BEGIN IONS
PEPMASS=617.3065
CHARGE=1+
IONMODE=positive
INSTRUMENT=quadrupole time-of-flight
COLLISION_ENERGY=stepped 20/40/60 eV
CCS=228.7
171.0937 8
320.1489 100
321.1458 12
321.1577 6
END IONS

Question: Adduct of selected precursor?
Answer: [2M+Na]+
Question: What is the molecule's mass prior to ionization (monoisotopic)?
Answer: 297.1590
Question: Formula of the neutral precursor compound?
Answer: C16H19N5O
Question: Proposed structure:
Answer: CCc1ncc(NC(=O)N(Cc2ccccn2)C2CC2)cn1
